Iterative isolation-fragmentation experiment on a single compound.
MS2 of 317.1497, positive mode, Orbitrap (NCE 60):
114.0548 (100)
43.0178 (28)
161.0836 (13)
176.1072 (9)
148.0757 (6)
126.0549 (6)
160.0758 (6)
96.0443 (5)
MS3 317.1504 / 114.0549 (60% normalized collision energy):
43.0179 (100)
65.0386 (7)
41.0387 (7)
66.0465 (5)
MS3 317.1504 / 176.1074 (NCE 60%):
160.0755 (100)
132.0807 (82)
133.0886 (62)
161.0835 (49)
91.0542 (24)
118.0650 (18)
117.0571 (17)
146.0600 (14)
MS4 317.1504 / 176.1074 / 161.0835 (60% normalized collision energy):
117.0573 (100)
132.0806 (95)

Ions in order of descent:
C17H21N2O4+, minus C12H13NO2 gives C5H8NO2+
C17H21N2O4+, minus C6H7NO3 gives C11H14NO+, minus CH3 gives C10H11NO+
ADDUCT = [M+H]+
FORMULA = C17H20N2O4
SMILES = COc1cccc2c1N(C(=O)COCc1cc(C)on1)CCC2
